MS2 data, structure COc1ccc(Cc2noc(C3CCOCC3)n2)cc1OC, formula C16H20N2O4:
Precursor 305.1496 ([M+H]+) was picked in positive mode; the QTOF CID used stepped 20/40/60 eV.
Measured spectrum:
67.055  3
85.065  8
107.049  4
119.060  8
133.077  2
135.055  7
147.056  21
149.071  3
151.076  14
153.010  4
160.063  5
161.071  3
162.080  40
163.054  4
166.086  3
177.067  5
178.074  7
193.098  100
194.096  17
305.150  40
Collision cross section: 175.3
